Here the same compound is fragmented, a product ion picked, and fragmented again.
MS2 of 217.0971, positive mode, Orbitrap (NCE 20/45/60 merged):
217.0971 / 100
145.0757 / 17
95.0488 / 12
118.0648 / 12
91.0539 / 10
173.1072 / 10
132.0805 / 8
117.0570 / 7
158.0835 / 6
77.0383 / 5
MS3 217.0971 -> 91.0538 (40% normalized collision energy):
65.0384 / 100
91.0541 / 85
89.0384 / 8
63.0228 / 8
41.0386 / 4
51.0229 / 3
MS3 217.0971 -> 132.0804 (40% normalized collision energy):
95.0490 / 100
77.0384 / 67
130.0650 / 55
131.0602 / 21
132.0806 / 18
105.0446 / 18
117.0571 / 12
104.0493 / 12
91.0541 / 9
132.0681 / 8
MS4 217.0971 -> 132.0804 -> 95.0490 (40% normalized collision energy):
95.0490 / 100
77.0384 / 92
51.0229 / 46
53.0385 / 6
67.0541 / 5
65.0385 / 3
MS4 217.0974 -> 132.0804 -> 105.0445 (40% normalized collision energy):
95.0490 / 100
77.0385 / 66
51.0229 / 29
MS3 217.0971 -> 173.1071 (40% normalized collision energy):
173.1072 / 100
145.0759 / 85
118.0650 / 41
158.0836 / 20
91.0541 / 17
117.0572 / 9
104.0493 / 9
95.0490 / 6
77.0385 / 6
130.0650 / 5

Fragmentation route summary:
C12H13N2O2+ -(CO2)-> C11H13N2+
1. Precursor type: [M+H]+
2. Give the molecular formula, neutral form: C12H12N2O2
3. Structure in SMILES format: CCc1c(C(=O)O)cnn1-c1ccccc1
